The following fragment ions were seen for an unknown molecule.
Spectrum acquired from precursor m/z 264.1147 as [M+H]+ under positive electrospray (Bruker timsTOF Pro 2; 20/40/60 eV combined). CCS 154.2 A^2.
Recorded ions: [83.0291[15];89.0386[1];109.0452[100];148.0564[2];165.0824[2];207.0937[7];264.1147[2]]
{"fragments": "109.0452 C7H6F+", "formula": "C13H14FN3O2", "rdbe": "8", "smiles": "c1cc(CN(C)C(=O)Nc2cc(C)on2)ccc1F"}
